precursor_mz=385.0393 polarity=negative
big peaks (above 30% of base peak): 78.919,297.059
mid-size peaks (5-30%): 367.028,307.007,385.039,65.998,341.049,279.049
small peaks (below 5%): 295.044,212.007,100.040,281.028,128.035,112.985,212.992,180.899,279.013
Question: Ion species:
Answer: [M-H]-
Question: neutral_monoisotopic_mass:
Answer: 386.0477
Question: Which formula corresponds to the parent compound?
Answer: C15H19BrN2O5
Question: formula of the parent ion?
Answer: C15H18BrN2O5-
Question: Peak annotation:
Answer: 367.028 C15H16BrN2O4-, 341.049 C14H18BrN2O3-, 307.007 C13H12BrN2O2-, 297.059 C13H18BrN2O-, 295.044 C13H16BrN2O-, 279.049 C13H16BrN2-, 78.919 Br-, 65.998 C3NO-
Question: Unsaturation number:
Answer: 7
Question: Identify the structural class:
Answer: Organic acids and derivatives > Carboxylic acids and derivatives > Amino acids, peptides, and analogues
Question: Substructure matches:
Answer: carboxylic acid, amide, tertiary amine, benzene ring, aryl bromide
Question: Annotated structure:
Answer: Cc1c(Br)c(C)cc(C)c1NC(=O)CN(CC(=O)O)CC(=O)O
Question: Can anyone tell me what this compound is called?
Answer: Mebrofenin
Question: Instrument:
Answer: Orbitrap ID-X, MSn scans merged into one pseudo-MS2
Question: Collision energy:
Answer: NCE 20/30/40/60 merged
